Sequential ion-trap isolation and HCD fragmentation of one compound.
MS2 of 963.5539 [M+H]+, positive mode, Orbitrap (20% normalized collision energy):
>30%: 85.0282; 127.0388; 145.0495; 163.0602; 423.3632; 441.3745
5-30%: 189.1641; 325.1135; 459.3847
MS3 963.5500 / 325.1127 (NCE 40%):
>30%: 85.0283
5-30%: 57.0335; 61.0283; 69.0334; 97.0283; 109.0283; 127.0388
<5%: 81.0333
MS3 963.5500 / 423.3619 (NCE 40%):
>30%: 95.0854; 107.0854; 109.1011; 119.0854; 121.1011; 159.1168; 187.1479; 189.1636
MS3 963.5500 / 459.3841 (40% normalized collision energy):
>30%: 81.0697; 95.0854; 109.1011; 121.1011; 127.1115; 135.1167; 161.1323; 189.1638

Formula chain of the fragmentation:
C48H83O19+, minus C36H62O9 gives C12H21O10+
Question: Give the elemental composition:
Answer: C48H82O19
Question: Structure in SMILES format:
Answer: CC(CCC(OC1OC(COC2OC(CO)C(O)C(O)C2O)C(O)C(O)C1O)C(C)(C)O)C1CCC2(C)C3CC=C4C(CCC(OC5OC(CO)C(O)C(O)C5O)C4(C)C)C3(C)C(O)CC12C
Question: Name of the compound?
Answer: Mogroside III
Question: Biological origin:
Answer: Siraitia grosvenorii
